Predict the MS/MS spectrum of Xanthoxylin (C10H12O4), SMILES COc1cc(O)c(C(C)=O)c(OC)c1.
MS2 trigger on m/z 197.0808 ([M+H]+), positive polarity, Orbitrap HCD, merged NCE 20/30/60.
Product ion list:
**s (30-100%)** 179.0705 [C10H11O3+]	197.0811 [C10H13O4+]	151.0754 [C9H11O2+]	91.0540 [C7H7+]
**m (5-30%)** 43.0178 [C2H3O+]	95.0490 [C6H7O+]	155.0703 [C8H11O3+]	53.0384	123.0803 [C8H11O+]	118.0411 [C8H6O+]	103.0540 [C8H7+]	133.0647 [C9H9O+]	108.0568 [C7H8O+]
